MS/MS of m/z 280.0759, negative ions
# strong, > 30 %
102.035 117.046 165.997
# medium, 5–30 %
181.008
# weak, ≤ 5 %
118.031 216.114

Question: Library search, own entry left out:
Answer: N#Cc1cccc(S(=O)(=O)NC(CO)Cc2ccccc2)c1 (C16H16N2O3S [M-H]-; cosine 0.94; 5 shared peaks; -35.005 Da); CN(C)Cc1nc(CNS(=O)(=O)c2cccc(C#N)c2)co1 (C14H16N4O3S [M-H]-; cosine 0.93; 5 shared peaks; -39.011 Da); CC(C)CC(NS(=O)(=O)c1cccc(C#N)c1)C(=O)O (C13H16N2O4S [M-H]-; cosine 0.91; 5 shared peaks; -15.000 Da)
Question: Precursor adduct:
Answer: [M-H]-
Question: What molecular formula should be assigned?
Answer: C12H15N3O3S
Question: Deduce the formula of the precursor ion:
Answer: C12H14N3O3S-
Question: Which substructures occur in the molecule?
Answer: amide, nitrile, sulfonamide, benzene ring
Question: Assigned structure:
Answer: CC(C)C(NS(=O)(=O)c1cccc(C#N)c1)C(N)=O
Question: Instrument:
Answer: Bruker timsTOF Pro 2
Question: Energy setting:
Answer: 40 eV
Question: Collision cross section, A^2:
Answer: 159.9
